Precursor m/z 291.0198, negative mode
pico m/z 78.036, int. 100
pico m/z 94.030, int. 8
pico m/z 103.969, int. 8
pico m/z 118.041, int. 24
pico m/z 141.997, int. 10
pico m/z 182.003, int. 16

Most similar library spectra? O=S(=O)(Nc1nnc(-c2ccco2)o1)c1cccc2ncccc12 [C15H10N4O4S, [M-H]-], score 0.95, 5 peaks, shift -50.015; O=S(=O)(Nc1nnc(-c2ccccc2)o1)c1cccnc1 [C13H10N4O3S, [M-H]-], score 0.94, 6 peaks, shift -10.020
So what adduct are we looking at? [M-H]-
Formulas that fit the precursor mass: C11H14ClFN2S2 (-0.1 ppm), C9H2F2N8O2 (+0.7 ppm), C11H8N4O4S (+1.5 ppm), C13H10Cl2N4 (-4.0 ppm); 68 CHNOPSFCl formulas within 10 ppm
What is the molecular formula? C11H8N4O4S
Identify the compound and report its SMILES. O=S(=O)(Nc1nnc(-c2ccco2)o1)c1cccnc1
Instrument: Bruker timsTOF Pro 2
CE: 60 eV
Collision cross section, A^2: 162.3
